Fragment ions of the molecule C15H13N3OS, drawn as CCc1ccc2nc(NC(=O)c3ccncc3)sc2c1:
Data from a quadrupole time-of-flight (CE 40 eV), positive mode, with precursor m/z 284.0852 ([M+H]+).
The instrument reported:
strong (>30%): 80.0494 [C5H6N+] 205.0436 [C10H9N2OS+] 256.0907 [C14H14N3S+] 79.0417 [C5H5N+]
medium (5-30%): 241.0706 229.0794 226.0554 163.0324 [C8H7N2S+] 284.0863 [C15H14N3OS+]
weak (<5%): 78.0338 [C5H4N+] 177.0122 [C8H5N2OS+] 106.0291 [C6H4NO+] 214.0562 202.0693 200.0398 190.0199 [C9H6N2OS+] 178.0324
Ion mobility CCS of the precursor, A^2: 171.8
